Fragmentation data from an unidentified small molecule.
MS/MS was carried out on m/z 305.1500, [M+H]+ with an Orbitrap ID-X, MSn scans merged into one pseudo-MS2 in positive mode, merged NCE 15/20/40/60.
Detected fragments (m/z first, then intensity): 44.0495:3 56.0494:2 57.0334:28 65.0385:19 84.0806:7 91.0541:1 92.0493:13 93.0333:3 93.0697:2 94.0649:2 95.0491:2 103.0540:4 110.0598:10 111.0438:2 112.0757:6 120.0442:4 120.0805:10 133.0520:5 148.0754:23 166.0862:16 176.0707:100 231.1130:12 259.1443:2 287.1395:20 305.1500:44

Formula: C16H20N2O4
Smiles: CCC(=O)Nc1cccc(C(=O)N2CCCC(C(=O)O)C2)c1
